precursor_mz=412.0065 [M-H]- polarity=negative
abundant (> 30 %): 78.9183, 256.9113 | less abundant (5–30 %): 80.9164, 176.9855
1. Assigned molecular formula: C16H17BrClN3O3
2. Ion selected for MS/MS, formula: C16H16BrClN3O3-
3. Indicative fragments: 78.9183 = bromide
4. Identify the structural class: Benzodiazines
5. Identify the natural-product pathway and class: Alkaloids > Anthranilic acid alkaloids
6. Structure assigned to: Halofuginone
7. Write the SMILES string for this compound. O=C(CC1NCCCC1O)Cn1cnc2cc(Br)c(Cl)cc2c1=O
8. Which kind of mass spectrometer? Orbitrap ID-X
9. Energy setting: 60% (normalized)
